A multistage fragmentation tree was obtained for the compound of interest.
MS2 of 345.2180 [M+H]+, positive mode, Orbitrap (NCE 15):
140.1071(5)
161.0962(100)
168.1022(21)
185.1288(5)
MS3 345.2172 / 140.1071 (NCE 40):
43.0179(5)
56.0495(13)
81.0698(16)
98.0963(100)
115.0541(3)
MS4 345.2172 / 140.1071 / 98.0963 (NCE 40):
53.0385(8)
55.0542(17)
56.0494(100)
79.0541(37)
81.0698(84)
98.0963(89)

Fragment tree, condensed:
C20H29N2O3+, minus C12H15NO2 gives C8H14NO+, minus C2H2O gives C6H12N+
Question: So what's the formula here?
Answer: C20H28N2O3
Question: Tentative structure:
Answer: CCc1cccc2c1OCCC2NC(=O)C1(NC(C)=O)CCCCC1
Question: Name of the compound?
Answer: 1-acetamido-N-(8-ethyl-3,4-dihydro-2H-1-benzopyran-4-yl)cyclohexane-1-carboxamide
